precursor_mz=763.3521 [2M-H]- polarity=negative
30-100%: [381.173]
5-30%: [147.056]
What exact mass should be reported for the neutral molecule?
382.1805
Composition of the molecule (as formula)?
C21H23FN4O2
Precursor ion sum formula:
C42H45F2N8O4-
Fragment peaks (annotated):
381.173 C21H22FN4O2-; 147.056 C8H7N2O-
Q: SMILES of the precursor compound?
O=C1CN(C(=O)CN2CCC(Nc3ccc(F)cc3)CC2)c2ccccc2N1
Instrument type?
Bruker timsTOF Pro 2
Which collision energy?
20/40/60 eV combined
Collision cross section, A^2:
255.2
